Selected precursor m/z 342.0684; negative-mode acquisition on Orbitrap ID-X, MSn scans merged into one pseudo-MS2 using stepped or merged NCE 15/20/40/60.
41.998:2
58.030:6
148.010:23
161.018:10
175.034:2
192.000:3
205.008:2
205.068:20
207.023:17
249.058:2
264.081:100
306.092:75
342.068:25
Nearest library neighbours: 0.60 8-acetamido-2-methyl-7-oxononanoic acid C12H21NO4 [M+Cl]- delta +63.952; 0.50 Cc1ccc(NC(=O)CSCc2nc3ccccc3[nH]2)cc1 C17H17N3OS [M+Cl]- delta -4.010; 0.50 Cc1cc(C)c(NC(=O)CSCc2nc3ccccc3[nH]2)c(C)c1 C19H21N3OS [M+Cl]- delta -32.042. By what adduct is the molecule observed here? [M+Cl]-. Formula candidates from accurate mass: C14H17N3O3S (-0.2 ppm), C14H14F5NO (-1.8 ppm), C9H18ClN7OS (+2.6 ppm), C8H20Cl2FN5O2 (+3.9 ppm); 25 CHNOPSFCl formulas within 5 ppm. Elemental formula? C14H17N3O3S. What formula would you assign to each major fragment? 306.092 C14H16N3O3S-, 264.081 C12H14N3O2S-, 207.023 C9H7N2O2S-, 205.068 C10H11N3S-, 161.018 C8H5N2S-, 148.010 C7H4N2S-, 58.030 C2H4NO-. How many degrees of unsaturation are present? 8. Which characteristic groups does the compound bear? ester; amide; methoxy; pyridine; thiophene. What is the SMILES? COC(=O)c1cnc(NCCCNC(C)=O)c2ccsc12.
